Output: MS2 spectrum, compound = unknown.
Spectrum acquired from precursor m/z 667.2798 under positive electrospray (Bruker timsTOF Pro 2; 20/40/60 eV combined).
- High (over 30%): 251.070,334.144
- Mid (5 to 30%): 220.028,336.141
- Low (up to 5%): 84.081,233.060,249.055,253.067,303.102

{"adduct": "[2M+H]+", "formula": "C16H20ClN5O", "smiles": "CNC1CCN(C(=O)c2nc(C)n(-c3ccc(Cl)cc3)n2)CC1", "name": "1-[1-(4-chlorophenyl)-5-methyl-1H-1,2,4-triazole-3-carbonyl]-N-methylpiperidin-4-amine"}
